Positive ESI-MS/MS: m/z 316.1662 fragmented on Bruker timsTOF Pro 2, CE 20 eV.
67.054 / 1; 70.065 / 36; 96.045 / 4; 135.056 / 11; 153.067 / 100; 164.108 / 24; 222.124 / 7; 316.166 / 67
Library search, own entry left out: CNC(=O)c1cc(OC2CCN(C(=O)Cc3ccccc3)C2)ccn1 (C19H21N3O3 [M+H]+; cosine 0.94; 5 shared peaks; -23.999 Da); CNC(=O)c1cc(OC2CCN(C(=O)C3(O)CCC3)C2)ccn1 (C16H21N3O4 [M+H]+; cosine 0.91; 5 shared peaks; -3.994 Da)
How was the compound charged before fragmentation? [M+H]+
Formula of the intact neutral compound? C17H21N3O3
Fragment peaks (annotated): 222.124 C11H16N3O2+, 164.108 C10H14NO+, 153.067 C7H9N2O2+, 135.056 C7H7N2O+, 70.065 C4H8N+
Structure, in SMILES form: CNC(=O)c1cc(OC2CCN(C(=O)C3CC=CC3)C2)ccn1
Molecule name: 4-{[1-(cyclopent-3-ene-1-carbonyl)pyrrolidin-3-yl]oxy}-N-methylpyridine-2-carboxamide
